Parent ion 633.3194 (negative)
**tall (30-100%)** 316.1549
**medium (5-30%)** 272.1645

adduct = [2M-H]-
neutral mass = 317.1627
formula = C18H23NO4
smiles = CCC1OCCCC1C(=O)N1CCc2c(cccc2C(=O)O)C1
instrument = Bruker timsTOF Pro 2
collision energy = 40 eV
ccs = 244.7
